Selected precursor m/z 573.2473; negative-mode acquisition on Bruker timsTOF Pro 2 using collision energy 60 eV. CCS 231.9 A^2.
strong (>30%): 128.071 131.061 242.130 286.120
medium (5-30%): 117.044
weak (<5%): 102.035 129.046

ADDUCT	[2M-H]-
NEUTRAL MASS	287.1270
FORMULA	C15H17N3O3
RDBE	9
GROUPS	carboxylic acid; amide; benzene ring; pyrrolidine; pyrazole
SMILES	O=C(O)C1CN(C(=O)Cn2ncc3ccccc32)CC1C
NAME	(3S,4S)-1-[2-(1H-indazol-1-yl)acetyl]-4-methylpyrrolidine-3-carboxylic acid
